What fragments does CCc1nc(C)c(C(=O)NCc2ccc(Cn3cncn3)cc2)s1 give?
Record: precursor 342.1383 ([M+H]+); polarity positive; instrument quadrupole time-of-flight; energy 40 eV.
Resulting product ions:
Small:
118.065 [C8H8N+], 156.028
Medium:
126.038 [C6H8NS+], 128.053 [C6H10NS+]
Large:
154.033 [C7H8NOS+]
CCS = 174.6
